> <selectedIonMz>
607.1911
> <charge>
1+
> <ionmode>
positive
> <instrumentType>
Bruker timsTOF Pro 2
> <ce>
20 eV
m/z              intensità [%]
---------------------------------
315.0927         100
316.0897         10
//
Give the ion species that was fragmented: [2M+Na]+. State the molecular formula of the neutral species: C15H14F2N2O2.
